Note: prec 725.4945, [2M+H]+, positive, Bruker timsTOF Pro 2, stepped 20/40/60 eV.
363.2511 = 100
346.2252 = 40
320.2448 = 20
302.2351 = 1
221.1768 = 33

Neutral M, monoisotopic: 362.2430. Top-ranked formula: C18H30N6O2. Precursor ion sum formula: C36H61N12O4+. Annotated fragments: 363.2511 C18H31N6O2+; 346.2252 C18H28N5O2+; 320.2448 C17H30N5O+; 221.1768 C12H21N4+. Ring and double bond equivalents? 7. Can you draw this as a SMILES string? CCCC(NC(N)=O)C(=O)N1CCCC(c2nnc3n2CCCCC3)C1.
